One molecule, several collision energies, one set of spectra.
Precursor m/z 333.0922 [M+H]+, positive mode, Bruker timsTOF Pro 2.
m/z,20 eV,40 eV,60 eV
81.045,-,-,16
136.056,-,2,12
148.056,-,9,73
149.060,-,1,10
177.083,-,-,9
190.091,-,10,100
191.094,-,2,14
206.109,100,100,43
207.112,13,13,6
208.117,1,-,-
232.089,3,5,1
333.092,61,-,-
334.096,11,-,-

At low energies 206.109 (C11H13FN3+) dominates the spectrum; 190.091 (C11H11FN2+) does so at high energies.
fragments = 206.109 C11H13FN3+, 190.091 C11H11FN2+, 136.056 C8H7FN+, 81.045 C4H5N2+
formula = C16H14ClFN4O
smiles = Cc1nccn1-c1ccc(CNC(=O)c2cc(Cl)c[nH]2)cc1F
